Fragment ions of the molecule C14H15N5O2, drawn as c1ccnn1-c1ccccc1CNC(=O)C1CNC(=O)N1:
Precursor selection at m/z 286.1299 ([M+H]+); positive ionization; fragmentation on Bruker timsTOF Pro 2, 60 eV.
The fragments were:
77.0397  13 <C6H5+> / 90.0467  6 <C7H6+> / 103.0544  33 / 117.0580  33 <C8H7N+> / 130.0656  100 <C9H8N+> / 156.0690  7 <C10H8N2+> / 157.0766  19 <C10H9N2+>
